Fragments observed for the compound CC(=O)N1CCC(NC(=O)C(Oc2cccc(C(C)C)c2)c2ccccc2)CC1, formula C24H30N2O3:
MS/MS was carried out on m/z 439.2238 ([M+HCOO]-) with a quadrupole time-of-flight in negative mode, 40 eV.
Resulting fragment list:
77.039=5% [C6H5-],105.035=23% [C7H5O-],119.087=31% [C9H11-],134.098=5% [C9H12N-],135.082=19% [C9H11O-],147.082=27% [C10H11O-],160.113=7% [C11H14N-],217.171=78% [C14H21N2-],225.128=11% [C16H17O-],259.181=100% [C16H23N2O-]
CCS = 211.1
